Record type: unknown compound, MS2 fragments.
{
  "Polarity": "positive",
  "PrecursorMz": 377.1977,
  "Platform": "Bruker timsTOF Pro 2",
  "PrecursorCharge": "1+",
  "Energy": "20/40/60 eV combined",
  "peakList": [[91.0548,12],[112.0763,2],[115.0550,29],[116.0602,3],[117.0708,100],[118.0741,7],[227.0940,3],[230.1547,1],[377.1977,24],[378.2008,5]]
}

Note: [M+H]+ assumed; M = 377.1977 - 1.0073 = 376.1904 Da.
Neutral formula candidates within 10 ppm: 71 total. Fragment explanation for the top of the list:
C22H24N4O2 +1.3 ppm, 97%
C19H25FN4O3 -1.7 ppm, 97%
C12H22F2N10O2 +2.4 ppm, 97%
Equal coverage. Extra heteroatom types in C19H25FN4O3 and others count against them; C22H24N4O2 stands (+1.3 ppm, RDBE 13).
Peak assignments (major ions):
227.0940 C12H11N4O+, loss of C10H14O
117.0708 C9H9+, loss of C13H16N4O2
115.0550 C9H7+, loss of C13H18N4O2
91.0548 C7H7+, loss of C15H18N4O2; benzyl/tropylium
For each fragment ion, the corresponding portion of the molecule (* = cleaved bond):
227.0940 *N1CCC(*)(c2nc(-c3ccccn3)no2)CC1
117.0708 *CC=Cc1ccccc1
115.0550 *CC=Cc1ccccc1
Annotation: COC1(c2nc(-c3ccccn3)no2)CCN(CC=Cc2ccccc2)CC1, C22H24N4O2
